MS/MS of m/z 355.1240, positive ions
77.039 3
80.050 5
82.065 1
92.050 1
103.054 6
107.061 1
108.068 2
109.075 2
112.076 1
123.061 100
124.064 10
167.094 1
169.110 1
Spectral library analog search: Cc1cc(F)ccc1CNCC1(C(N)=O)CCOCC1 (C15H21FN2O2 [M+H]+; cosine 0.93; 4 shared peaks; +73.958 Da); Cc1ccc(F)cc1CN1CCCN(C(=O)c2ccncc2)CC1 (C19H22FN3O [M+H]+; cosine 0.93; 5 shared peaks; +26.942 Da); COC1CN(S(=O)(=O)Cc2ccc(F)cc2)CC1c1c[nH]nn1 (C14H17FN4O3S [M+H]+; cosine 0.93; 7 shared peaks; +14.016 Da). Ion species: [M+H]+. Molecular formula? C15H19FN4O3S. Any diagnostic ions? 77.039 = phenyl. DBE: 8. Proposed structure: COC1CN(S(=O)(=O)Cc2ccc(C)cc2F)CC1c1c[nH]nn1. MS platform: Bruker timsTOF Pro 2. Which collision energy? 40 eV. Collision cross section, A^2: 179.2.
